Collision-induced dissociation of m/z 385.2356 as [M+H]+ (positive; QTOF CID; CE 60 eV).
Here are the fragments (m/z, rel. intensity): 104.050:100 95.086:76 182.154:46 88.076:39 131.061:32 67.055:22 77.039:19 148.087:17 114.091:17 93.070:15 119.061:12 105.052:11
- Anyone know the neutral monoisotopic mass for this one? 384.2274
- Give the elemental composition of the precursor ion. C20H29N6O2+
- Fragment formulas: 182.154 C11H20NO+, 131.061 C8H7N2+, 95.086 C7H11+, 88.076 C4H10NO+, 67.055 C5H7+
- Formula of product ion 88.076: C4H10NO+
- Anyone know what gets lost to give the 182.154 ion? C9H9N5O
- Substructure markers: 77.039 = phenyl
- State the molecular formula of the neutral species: C20H28N6O2
- Unsaturation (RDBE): 10
- Identify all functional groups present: amide; tertiary amine; benzene ring; morpholine
- SMILES: n1nc(-c2ccccc2)nn1CC(=O)NC(C)C1(N2CCOCC2)CCCC1
- What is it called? N-{1-[1-(morpholin-4-yl)cyclopentyl]ethyl}-2-(5-phenyl-2H-1,2,3,4-tetrazol-2-yl)acetamide
